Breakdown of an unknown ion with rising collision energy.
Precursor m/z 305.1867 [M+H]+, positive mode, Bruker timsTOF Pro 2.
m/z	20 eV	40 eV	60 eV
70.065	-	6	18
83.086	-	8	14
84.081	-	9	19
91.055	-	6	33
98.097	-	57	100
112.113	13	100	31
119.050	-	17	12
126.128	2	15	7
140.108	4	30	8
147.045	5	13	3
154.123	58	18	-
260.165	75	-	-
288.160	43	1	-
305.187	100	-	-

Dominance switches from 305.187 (C17H25N2O3+) to 98.097 (C6H12N+) across the collision energy range.
1. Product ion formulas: 288.160 C17H22NO3+, 260.165 C16H22NO2+, 154.123 C9H16NO+, 147.045 C9H7O2+, 140.108 C8H14NO+, 126.128 C8H16N+, 119.050 C8H7O+, 112.113 C7H14N+
2. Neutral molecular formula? C17H24N2O3
3. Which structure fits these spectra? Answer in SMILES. CC1CCCN(C(=O)COc2ccc(CC(N)=O)cc2)CC1
